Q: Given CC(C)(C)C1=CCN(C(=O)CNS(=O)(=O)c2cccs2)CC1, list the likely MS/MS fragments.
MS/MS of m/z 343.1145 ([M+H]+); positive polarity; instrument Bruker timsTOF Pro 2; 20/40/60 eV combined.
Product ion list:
# High (>30%)
81.071 [C6H9+], 123.117 [C9H15+], 146.957 [C4H3O2S2+], 175.984 [C5H6NO2S2+], 233.005, 259.112 [C11H19N2O3S+], 343.115 [C15H23N2O3S2+]
# Mid (5-30%)
79.055 [C6H7+], 82.996 [C4H3S+], 95.086 [C7H11+], 98.991, 140.144 [C9H18N+], 179.155 [C11H19N2+], 205.010, 221.005
# Low (<5%)
77.039, 121.007, 162.128 [C11H16N+], 203.979 [C6H6NO3S2+]
